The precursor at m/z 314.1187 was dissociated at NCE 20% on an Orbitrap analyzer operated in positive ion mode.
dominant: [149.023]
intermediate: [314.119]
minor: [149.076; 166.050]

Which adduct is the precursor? [M+H]+. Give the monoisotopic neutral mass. 313.1114. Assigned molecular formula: C18H16FNO3. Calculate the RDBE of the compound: 11. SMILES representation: O=C(NCC1(c2ccc(F)cc2)CC1)c1ccc2c(c1)OCO2.
